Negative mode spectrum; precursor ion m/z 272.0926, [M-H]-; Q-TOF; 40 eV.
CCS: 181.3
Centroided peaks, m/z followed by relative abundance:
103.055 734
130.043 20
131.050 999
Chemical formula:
C15H15NO4
Give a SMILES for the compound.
Cc1c(C(=O)N2CCC(C(=O)O)C2)oc2ccccc12
